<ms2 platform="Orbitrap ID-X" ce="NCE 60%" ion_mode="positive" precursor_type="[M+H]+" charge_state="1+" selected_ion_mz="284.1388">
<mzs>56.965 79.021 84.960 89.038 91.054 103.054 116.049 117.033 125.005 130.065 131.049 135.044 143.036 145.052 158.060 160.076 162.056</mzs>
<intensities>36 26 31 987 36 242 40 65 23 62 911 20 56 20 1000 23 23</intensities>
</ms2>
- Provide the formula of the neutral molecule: C16H17N3O2
- Functional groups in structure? benzene ring, pyridine
- Which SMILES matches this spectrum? CC(C)Cc1noc(-c2cc3ccccc3c(=O)n2C)n1
